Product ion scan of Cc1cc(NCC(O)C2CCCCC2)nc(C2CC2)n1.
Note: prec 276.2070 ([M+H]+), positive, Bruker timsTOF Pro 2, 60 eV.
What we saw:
above 30% of base peak: m/z 133.0765 [C8H9N2+] 83.0609 162.1030 [C9H12N3+]
5-30%: m/z 148.0874 [C8H10N3+] 150.1033 [C8H12N3+] 68.0500 [C4H6N+] 176.1186 [C10H14N3+] 92.0501
Ion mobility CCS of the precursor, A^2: 175.6
